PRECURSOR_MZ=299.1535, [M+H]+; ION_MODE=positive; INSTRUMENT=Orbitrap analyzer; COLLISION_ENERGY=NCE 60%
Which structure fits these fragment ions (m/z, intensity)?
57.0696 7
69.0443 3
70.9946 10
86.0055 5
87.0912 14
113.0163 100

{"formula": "C13H22N4O2S", "smiles": "CC(C)(C)OC(=O)N1CCN(Cc2csc(N)n2)CC1"}
